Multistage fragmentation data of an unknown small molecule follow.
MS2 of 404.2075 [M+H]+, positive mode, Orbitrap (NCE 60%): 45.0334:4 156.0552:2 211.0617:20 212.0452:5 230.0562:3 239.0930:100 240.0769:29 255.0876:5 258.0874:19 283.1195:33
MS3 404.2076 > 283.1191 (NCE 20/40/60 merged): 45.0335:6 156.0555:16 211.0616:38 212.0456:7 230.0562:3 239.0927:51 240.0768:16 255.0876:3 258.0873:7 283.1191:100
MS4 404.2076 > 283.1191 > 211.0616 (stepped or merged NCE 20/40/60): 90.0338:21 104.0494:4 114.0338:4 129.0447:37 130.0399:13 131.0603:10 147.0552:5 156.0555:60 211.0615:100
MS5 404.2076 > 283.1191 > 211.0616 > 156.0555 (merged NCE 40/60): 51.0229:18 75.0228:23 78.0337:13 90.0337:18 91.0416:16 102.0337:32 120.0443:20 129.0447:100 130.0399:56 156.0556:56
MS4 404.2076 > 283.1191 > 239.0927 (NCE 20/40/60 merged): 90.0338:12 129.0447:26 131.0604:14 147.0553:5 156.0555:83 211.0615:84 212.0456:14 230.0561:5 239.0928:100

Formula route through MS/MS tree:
C23H26N5O2+ -(C8H11N)-> C15H15N4O2+ -(C4H8O)-> C11H7N4O+ -(C2HNO)-> C9H6N3+
C23H26N5O2+ -(C8H11N)-> C15H15N4O2+ -(C2H4O)-> C13H11N4O+
{"formula": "C23H25N5O2", "smiles": "CCN(CCNC(=O)c1cc2c(=O)n(CC)c3ccccc3n2n1)c1ccccc1", "name": "5-ETHYL-N-{2-[ETHYL(PHENYL)AMINO]ETHYL}-4-OXO-4H,5H-PYRAZOLO[1,5-A]QUINOXALINE-2-CARBOXAMIDE"}
